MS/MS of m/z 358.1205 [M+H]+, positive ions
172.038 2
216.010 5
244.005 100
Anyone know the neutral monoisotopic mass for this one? 357.1123
Possible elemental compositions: C16H18F3N3OS (+2.7 ppm), C10H21ClFN7O2S (-5.0 ppm), C13H22F3N3OS2 (-6.8 ppm), C12H25Cl2N5OS (-6.9 ppm); 87 CHNOPSFCl formulas within 10 ppm
Top-ranked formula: C16H18F3N3OS
Which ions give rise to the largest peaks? 244.005 C10H5F3NOS+, 216.010 C9H5F3NS+
Q: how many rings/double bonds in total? 8
Best-matching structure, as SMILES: CNCC1CCN(C(=O)c2sc3nc(C(F)(F)F)ccc3c2C)C1
Instrument: Bruker timsTOF Pro 2
Energy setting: 40 eV
Collision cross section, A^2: 184.4
